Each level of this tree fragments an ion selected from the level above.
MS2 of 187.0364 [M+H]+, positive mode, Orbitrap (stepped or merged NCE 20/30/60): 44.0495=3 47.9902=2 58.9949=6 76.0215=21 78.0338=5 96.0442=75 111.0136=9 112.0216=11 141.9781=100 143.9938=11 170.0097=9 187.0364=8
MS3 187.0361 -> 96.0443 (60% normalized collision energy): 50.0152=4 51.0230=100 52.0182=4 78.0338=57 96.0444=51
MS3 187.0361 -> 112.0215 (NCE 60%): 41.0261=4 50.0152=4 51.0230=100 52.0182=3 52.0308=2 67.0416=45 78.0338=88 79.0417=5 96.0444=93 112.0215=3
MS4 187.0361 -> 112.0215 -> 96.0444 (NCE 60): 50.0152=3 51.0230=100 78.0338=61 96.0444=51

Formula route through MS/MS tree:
C7H11N2S2+ -(C2H5NS)-> C5H6NS+
Formula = C7H10N2S2
Smiles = NCCSSc1ccccn1
